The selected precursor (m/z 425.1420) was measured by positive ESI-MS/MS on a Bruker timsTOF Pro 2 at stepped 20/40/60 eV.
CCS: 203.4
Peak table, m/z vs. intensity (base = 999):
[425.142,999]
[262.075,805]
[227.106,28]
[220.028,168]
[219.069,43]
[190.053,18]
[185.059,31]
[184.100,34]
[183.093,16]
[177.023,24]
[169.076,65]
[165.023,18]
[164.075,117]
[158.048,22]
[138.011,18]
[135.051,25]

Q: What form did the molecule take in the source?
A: [M+H]+
Q: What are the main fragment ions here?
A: 262.075 C13H13ClN3O+; 220.028 C10H7ClN3O+; 169.076 C11H9N2+; 164.075 C6H14NO2S+
Q: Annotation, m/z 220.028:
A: C10H7ClN3O+
Q: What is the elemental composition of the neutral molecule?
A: C19H25ClN4O3S
Q: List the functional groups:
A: urea, benzene ring, pyrazole, aryl chloride
Q: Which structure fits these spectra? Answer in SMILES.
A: CC1CN(C(=O)Nc2cnn(-c3ccc(Cl)cc3)c2C(C)C)CCS(=O)(=O)C1
